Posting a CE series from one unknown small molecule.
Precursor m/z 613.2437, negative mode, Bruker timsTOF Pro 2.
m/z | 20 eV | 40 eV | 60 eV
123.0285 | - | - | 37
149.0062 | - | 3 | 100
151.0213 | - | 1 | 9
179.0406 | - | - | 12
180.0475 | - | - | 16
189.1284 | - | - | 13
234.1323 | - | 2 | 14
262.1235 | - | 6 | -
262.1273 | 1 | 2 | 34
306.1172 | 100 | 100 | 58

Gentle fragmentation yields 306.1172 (C16H20NO3S-) as the main ion, while stronger fragmentation makes 149.0062 (C8H5OS-) the main ion.
ADDUCT	[2M-H]-
FRAGMENTS	306.1172 C16H20NO3S-; 262.1273 C15H20NOS-; 234.1323 C14H20NS-; 180.0475 C9H10NOS-; 149.0062 C8H5OS-; 123.0285 C7H7S-
FORMULA	C16H21NO3S
SMILES	O=C(O)CN(C(=O)C1CC1c1ccsc1)C1CCCCC1
NAME	rac-2-{N-cyclohexyl-1-[(1R,2R)-2-(thiophen-3-yl)cyclopropyl]formamido}acetic acid
